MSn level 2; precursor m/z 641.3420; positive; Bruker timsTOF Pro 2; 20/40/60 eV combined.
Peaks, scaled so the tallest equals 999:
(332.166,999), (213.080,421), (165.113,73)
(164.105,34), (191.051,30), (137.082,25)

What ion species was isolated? [2M+Na]+
Which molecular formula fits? C17H27NO2S
Interpreted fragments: 332.166 C17H27NNaO2S+; 213.080 C8H16NNaO2S+; 164.105 C8H15NNaO+
Identify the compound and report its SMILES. CCC(C)(C)NC(=O)C(C)S(=O)Cc1cc(C)ccc1C
